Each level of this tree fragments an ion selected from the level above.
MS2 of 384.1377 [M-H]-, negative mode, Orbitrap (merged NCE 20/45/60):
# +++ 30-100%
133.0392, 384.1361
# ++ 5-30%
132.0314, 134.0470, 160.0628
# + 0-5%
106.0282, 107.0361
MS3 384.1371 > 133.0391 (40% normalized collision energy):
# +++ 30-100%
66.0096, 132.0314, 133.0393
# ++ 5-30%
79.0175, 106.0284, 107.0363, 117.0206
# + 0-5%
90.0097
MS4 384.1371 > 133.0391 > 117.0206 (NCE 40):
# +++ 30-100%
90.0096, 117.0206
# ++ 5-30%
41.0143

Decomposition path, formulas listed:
C21H15FN7- -(C16H12FN2)-> C5H3N5- -(H2N)-> C5HN4-
Q: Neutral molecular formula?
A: C21H16FN7
Q: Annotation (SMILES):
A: CC(Nc1ncnc2nc[nH]c12)c1cc2ccc(F)cc2nc1-c1ccccn1
